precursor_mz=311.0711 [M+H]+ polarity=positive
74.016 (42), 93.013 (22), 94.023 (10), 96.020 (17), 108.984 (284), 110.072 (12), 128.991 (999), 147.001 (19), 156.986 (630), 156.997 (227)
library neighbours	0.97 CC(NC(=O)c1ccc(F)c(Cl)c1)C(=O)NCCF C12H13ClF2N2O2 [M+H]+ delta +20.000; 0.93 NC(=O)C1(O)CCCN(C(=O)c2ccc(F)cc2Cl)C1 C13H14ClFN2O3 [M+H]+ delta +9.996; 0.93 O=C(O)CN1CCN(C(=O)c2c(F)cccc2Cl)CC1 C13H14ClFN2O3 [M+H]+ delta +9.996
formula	C13H12ClFN4O2
fragments	156.986 C7H3ClFO+; 128.991 C6H3ClF+; 108.984 C6H2Cl+
smiles	O=C(NC1CCOC1c1ncn[nH]1)c1cccc(Cl)c1F
instrument	Bruker timsTOF Pro 2
collision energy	60 eV
ccs	166.0
